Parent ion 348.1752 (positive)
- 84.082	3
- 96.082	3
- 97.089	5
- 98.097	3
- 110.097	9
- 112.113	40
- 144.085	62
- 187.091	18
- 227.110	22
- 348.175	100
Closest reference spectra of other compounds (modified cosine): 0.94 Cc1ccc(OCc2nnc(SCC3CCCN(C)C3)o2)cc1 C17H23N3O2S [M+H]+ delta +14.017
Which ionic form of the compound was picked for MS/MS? [M+H]+
Which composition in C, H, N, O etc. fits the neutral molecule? C18H25N3O2S
Main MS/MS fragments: 187.091 C8H15N2OS+; 144.085 C7H14NS+; 112.113 C7H14N+; 110.097 C7H12N+; 97.089 C6H11N+
Substructures: tertiary amine; thioether; benzene ring; piperidine
Which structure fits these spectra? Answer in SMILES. S(CC1CCCN(C)C1)c1nnc(COc2cc(C)ccc2C)o1
Record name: 3-[({5-[(2,5-dimethylphenoxy)methyl]-1,3,4-oxadiazol-2-yl}sulfanyl)methyl]-1-methylpiperidine
Which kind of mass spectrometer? Bruker timsTOF Pro 2
Collision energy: stepped 20/40/60 eV
CCS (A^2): 173.5
